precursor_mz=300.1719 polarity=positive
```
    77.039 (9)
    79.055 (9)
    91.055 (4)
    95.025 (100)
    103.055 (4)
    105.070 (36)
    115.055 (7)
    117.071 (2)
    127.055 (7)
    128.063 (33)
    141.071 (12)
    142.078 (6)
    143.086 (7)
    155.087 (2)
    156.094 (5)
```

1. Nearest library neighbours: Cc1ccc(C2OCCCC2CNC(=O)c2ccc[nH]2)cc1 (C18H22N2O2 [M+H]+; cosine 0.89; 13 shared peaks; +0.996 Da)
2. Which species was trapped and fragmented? [M+H]+
3. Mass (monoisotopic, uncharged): 299.1634
4. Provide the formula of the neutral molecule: C17H21N3O2
5. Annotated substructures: amide; benzene ring; pyrazole
6. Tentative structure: Cc1ccccc1C1(CNC(=O)c2cn[nH]c2)CCOCC1
7. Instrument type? Bruker timsTOF Pro 2
8. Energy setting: 60 eV
9. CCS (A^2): 171.4
